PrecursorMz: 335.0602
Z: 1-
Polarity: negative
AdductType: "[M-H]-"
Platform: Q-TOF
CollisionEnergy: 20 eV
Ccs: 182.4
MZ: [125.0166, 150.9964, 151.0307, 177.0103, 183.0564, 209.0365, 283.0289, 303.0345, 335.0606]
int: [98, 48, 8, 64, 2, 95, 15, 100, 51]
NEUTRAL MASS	336.0677
FORMULA	C16H14ClFN2O3
GROUPS	amide, methoxy, carbamate, benzene ring, aryl fluoride, aryl chloride
SMILES	COC(=O)Nc1cc(NC(=O)Cc2ccc(Cl)cc2)ccc1F
